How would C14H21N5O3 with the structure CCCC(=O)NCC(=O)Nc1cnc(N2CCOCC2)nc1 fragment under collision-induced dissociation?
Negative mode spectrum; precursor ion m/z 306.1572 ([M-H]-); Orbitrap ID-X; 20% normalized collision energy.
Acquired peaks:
strong (>30%): 306.1572
medium (5-30%): 126.0555 236.1148
weak (<5%): 179.0934
